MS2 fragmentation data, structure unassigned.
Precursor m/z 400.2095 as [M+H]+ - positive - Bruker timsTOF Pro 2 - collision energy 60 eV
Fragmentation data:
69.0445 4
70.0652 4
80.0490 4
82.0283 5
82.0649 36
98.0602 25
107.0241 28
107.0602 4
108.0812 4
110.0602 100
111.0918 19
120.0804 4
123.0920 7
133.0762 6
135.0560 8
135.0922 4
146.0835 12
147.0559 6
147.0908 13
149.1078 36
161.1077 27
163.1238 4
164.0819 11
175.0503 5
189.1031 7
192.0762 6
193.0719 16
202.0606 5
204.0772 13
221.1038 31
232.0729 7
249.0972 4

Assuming [M+H]+, subtracting the adduct gives 400.2095 - 1.0073 = 399.2022 Da for the neutral.
My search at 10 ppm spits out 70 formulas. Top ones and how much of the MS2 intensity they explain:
C19H25N7O3 +0.8 ppm, 96%
C16H26FN7O4 -2.0 ppm, 95%
C17H30N5O4P -3.3 ppm, 93%
Fragment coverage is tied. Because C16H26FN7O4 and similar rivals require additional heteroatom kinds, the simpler C19H25N7O3 is chosen (+0.8 ppm; RDBE 11).
Which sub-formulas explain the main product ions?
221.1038 C10H13N4O2+, loss of C9H13N3O
193.0719 C8H9N4O2+, loss of C11H17N3O
161.1077 C10H13N2+, loss of C9H13N5O3
149.1078 C9H13N2+, loss of C10H13N5O3
111.0918 C6H11N2+, loss of C13H15N5O3
110.0602 C6H8NO+, loss of C13H18N6O2
107.0241 C5H3N2O+, loss of C14H23N5O2
98.0602 C5H8NO+, loss of C14H18N6O2
82.0649 C5H8N+, loss of C14H18N6O3
Bond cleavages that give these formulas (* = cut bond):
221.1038 *CC(*)CNc1c(C#N)c(=O)n(C)c(=O)n1C
193.0719 *CNc1c(C#N)c(=O)n(C)c(=O)n1C
111.0918 *c1c(C)nn(C)c1C
110.0602 *CC1CC(=O)N(C)C1*
The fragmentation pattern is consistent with Cn1nc(C)c(C2C(CNc3c(C#N)c(=O)n(C)c(=O)n3C)CC(=O)N2C)c1C, formula C19H25N7O3.
Closely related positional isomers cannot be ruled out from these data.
